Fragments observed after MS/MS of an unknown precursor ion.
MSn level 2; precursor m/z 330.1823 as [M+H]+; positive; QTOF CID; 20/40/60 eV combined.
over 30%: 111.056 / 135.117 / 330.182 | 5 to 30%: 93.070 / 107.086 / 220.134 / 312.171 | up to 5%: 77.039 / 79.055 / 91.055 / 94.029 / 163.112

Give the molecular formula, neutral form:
C18H23N3O3
What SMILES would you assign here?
O=C(CNC(=O)C12CC3CC(CC(C3)C1)C2)Nc1ncccc1O
